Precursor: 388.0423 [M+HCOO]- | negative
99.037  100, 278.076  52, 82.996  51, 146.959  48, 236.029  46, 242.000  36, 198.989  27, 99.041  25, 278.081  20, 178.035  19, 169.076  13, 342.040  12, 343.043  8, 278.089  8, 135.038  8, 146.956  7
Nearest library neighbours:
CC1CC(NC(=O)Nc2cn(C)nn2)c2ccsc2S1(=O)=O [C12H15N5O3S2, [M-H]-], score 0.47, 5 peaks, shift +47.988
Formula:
C13H14FN3O3S2
Please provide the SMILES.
Cc1[nH]nc(C(=O)NC2CC(C)S(=O)(=O)c3sccc32)c1F
Which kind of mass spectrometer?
Bruker timsTOF Pro 2
Which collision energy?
40 eV
